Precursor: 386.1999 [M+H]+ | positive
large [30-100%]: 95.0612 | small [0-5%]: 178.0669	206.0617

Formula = C20H24FN5O2
Groups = amide, methoxy, tertiary amine, benzene ring, indole, pyrazole, aryl fluoride
Smiles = COc1ccc(F)c2[nH]c(C(=O)N3CCCN(Cc4cnn(C)c4)CC3)cc12
Instrument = Bruker timsTOF Pro 2
Collision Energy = 40 eV
Ccs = 196.9
